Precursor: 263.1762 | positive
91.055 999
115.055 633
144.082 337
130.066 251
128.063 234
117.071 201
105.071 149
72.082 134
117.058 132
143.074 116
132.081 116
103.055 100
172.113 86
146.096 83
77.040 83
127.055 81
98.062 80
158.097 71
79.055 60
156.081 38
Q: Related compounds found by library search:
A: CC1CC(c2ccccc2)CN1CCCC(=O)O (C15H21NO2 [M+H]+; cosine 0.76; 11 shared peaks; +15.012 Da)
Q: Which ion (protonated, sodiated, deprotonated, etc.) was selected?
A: [M+H]+
Q: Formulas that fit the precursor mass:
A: C15H22N2O2 (+3.0 ppm), C10H23ClN6 (+6.3 ppm), C12H26N2O2S (-9.8 ppm); 8 CHNOPSFCl formulas within 10 ppm
Q: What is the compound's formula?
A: C15H22N2O2
Q: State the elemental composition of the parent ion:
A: C15H23N2O2+
Q: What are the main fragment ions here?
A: 144.082 C10H10N+, 115.055 C9H7+, 91.055 C7H7+
Q: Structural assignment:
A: C1(CNC(C)=O)OCCN(CC)C1c1ccccc1
Q: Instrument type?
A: Bruker timsTOF Pro 2
Q: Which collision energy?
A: 60 eV
Q: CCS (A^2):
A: 160.0
